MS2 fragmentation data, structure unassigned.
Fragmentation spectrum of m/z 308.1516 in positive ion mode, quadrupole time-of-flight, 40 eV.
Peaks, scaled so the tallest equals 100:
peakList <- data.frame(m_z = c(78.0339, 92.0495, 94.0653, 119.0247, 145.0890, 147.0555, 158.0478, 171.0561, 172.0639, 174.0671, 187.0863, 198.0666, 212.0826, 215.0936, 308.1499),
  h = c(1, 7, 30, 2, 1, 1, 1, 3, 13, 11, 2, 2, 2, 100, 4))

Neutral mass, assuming [M+H]+: 308.1516 - 1.0073 = 307.1443 Da.
Formula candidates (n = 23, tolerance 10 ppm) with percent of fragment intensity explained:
C14H18FN5O2 -0.4 ppm, 98%
C15H22N3O2P -2.1 ppm, 98%
C9H19ClFN9 +2.4 ppm, 100%
C17H17N5O +3.3 ppm, 100%
Equal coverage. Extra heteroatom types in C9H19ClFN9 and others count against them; C17H17N5O stands (+3.3 ppm, RDBE 12).
Here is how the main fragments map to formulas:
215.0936 C11H11N4O+, loss of C6H7N
94.0653 C6H8N+, loss of C11H10N4O
92.0495 C6H6N+, loss of C11H12N4O
Matched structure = N-[6-(3,5-dimethyl-1H-pyrazol-1-yl)pyridin-3-yl]-6-methylpyridine-2-carboxamide, C17H17N5O, Cc1cccc(C(=O)Nc2ccc(-n3nc(C)cc3C)nc2)n1
